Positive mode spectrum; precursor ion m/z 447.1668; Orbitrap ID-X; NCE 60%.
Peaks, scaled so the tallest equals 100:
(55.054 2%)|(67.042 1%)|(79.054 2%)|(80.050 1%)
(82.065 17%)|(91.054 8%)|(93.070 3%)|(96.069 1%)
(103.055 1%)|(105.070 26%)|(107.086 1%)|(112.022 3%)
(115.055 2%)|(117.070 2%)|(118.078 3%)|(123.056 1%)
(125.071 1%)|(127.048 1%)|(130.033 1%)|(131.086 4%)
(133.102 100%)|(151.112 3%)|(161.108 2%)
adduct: [M+H]+
formula: C19H25F3N4O3S
groups: sulfonamide; benzene ring; piperidine; trifluoromethyl
smiles: Cc1cc(C)c(C)c(S(=O)(=O)N2CCC(n3nc(C(F)(F)F)n(C)c3=O)CC2)c1C
